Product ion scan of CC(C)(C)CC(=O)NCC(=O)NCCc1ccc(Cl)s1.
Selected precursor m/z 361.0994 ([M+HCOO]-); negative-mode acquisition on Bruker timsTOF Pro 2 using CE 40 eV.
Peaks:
large [> 30 %]: [73.041 [C2H5N2O-], 171.114 [C8H15N2O2-], 181.044 [C8H9N2OS-]]
medium [5–30 %]: [124.022 [C6H6NS-]]
small [≤ 5 %]: [131.052, 153.101, 164.019 [C8H6NOS-], 179.029 [C8H7N2OS-], 279.119 [C14H19N2O2S-]]
CCS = 186.8
